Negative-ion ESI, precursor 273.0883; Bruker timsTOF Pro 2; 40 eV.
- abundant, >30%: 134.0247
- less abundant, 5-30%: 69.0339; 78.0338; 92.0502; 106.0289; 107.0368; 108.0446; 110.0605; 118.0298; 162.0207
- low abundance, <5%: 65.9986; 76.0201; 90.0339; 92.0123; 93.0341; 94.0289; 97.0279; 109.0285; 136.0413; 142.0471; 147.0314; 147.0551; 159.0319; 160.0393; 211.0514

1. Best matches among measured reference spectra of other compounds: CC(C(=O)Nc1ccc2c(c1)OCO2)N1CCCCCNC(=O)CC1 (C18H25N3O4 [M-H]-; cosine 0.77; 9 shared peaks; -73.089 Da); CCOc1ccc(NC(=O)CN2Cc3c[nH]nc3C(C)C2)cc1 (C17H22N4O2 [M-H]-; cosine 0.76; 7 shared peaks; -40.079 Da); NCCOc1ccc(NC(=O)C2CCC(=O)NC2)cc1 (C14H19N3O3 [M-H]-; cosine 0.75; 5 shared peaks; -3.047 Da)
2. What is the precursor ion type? [M-H]-
3. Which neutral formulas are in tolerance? C6H16ClFN6O3 (-0.2 ppm), C14H14N2O4 (+0.8 ppm), C9H15ClN6O2 (+3.9 ppm); 33 CHNOPSFCl formulas within 10 ppm
4. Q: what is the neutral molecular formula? C14H14N2O4
5. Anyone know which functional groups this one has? amide, benzene ring
6. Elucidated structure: Cc1noc(C)c1CC(=O)Nc1ccc2c(c1)OCO2
7. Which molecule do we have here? N-(1,3-dioxaindan-5-yl)-2-(3,5-dimethyl-1,2-oxazol-4-yl)acetamide
